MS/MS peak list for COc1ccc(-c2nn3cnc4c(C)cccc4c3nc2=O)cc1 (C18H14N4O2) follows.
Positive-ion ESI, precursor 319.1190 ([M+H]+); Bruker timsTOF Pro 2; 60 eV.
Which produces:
77.0389 43
79.0546 2
89.0391 37
91.0422 5
92.0265 25
107.0499 8
115.0429 2
116.0504 100
119.0381 3
134.0608 5
141.0443 3
142.0534 22
143.0612 39
185.0590 2
186.0665 6
CCS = 172.8
